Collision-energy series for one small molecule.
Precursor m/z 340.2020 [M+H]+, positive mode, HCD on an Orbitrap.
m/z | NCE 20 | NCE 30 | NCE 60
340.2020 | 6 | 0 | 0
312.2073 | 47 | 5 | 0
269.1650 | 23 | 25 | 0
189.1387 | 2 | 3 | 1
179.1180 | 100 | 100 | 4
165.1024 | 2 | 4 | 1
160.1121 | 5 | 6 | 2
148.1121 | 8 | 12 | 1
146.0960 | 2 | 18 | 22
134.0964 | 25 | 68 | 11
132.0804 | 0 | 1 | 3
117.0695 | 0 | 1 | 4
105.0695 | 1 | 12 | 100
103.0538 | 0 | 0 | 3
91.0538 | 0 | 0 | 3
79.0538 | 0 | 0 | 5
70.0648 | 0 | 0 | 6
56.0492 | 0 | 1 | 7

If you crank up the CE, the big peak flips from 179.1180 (C10H15N2O+) to 105.0695 (C8H9+).
FRAGMENTS	312.2073 C19H26N3O+; 269.1650 C17H21N2O+; 179.1180 C10H15N2O+; 148.1121 C10H14N+; 146.0960 C10H12N+; 134.0964 C9H12N+; 105.0695 C8H9+
FORMULA	C20H25N3O2
SMILES	O=C1NCCCN(Cc2noc3c2CCCC3)C1Cc1ccccc1
